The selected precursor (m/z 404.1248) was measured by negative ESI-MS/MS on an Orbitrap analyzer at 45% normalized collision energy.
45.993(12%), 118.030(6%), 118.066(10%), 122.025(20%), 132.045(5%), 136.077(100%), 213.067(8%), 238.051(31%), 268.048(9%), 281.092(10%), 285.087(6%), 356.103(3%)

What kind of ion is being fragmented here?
[M-H]-
Molecular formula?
C22H19N3O5
Main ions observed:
238.051 C14H8NO3-; 136.077 C8H10NO-; 122.025 C6H4NO2-
Classification:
Anilides
Best-matching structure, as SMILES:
O=C(Nc1ccccc1C(=O)Nc1ccc(CCO)cc1)c1ccc([N+](=O)[O-])cc1
